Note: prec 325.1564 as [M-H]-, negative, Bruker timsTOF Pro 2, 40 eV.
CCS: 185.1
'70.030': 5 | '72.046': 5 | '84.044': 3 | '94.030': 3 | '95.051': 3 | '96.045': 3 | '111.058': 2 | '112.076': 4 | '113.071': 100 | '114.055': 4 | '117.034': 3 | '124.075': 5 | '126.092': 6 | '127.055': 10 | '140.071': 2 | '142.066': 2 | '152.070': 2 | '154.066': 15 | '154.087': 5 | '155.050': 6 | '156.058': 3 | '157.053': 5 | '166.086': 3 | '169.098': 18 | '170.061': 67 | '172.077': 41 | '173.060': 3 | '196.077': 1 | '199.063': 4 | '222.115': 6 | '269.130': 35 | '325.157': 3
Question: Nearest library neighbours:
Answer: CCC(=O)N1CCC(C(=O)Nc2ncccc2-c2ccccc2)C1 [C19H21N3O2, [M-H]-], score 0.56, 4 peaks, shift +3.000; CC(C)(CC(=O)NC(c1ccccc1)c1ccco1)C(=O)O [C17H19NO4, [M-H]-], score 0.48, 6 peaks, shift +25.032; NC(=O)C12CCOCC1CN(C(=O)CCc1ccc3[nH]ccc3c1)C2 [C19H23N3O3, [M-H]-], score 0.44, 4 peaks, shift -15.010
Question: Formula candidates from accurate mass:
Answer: C19H22N2O3 (+1.9 ppm), C13H24F2N2O5 (-5.1 ppm), C12H27N2O6P (+9.2 ppm); 39 CHNOPSFCl formulas within 10 ppm
Question: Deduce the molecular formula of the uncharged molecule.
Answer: C19H22N2O3
Question: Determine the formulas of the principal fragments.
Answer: 172.077 C11H10NO-, 170.061 C11H8NO-, 113.071 C5H9N2O-
Question: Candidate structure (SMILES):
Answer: c1(C(NC(=O)C2CCN(C(=O)CC)C2)c2ccccc2)ccco1
